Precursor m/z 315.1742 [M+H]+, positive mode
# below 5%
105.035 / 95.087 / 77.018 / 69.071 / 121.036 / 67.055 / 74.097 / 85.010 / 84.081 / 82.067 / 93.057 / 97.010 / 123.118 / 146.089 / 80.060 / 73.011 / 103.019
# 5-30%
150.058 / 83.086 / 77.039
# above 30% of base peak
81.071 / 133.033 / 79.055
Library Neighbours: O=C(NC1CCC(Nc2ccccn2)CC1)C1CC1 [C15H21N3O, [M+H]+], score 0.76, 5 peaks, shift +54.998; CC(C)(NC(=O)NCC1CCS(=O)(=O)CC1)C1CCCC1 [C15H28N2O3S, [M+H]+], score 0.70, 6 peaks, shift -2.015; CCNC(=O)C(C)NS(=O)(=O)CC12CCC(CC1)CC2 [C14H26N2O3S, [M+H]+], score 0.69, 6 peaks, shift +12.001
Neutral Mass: 314.1664
Formula: C15H26N2O3S
Fragments: 150.058 C5H12NO2S+; 133.033 C5H9O2S+; 83.086 C6H11+; 81.071 C6H9+; 79.055 C6H7+
Rdbe: 4
Groups: sulfone, urea
Smiles: O=C(NCC1CCCS1(=O)=O)NC1CC1C1CCCCC1
Instrument: Bruker timsTOF Pro 2
Collision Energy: 60 eV
Ccs: 174.9
